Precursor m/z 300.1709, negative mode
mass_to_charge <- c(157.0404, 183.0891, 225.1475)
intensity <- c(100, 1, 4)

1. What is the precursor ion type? [M-H]-
2. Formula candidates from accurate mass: C12H23F4N3O (+1.5 ppm), C10H20FN9O (+2.3 ppm), C17H23N3O2 (-2.8 ppm), C15H22F3N3 (+5.3 ppm); 15 CHNOPSFCl formulas within 10 ppm
3. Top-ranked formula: C17H23N3O2
4. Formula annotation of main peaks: 157.0404 C9H5N2O-
5. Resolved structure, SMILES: CCC(C)(C)C(=O)Nc1ccc2ccn(CC(=O)NC)c2c1
6. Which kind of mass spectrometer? Bruker timsTOF Pro 2
7. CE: 40 eV
8. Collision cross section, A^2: 186.3
